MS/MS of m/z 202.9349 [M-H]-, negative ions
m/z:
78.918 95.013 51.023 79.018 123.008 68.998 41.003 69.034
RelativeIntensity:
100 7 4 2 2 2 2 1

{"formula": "C6H5BrO3", "rdbe": "4", "class": "Benzenoids > Phenols", "name": "2-bromobenzene-1,3,5-triol", "smiles": "Oc1cc(O)c(Br)c(O)c1", "instrument": "Orbitrap ID-X", "collision_energy": "NCE 60%"}
